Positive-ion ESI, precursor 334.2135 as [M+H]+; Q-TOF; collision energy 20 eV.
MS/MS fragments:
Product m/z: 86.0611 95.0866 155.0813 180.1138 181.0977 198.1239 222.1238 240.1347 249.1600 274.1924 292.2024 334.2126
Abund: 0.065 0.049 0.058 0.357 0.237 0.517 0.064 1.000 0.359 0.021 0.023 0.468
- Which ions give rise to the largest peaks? 249.1600 C14H21N2O2+, 240.1347 C11H18N3O3+, 181.0977 C9H13N2O2+, 180.1138 C9H14N3O+, 86.0611 C4H8NO+
- Identify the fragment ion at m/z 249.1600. C14H21N2O2+
- What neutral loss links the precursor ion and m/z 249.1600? C4H7NO
- Molecular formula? C18H27N3O3
- How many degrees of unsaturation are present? 7
- SMILES: CC(=O)N1CCN(C(=O)c2cc(C(C)C)on2)CC12CCCCC2
